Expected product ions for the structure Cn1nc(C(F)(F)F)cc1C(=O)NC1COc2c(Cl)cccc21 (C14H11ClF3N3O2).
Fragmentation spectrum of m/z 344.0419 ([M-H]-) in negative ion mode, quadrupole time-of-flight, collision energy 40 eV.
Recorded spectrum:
**intense** 79.029 [C4H3N2-], 149.034 [C5H4F3N2-], 150.996 [C8H4ClO-]
**moderate** 68.995 [CF3-], 126.996 [C6H4ClO-], 151.995, 194.002 [C9H5ClNO2-], 216.040
**faint** 129.027 [C5H3F2N2-], 135.017 [C4H2F3N2-], 191.044 [C7H6F3N2O-]
Ion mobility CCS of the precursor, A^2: 184.9
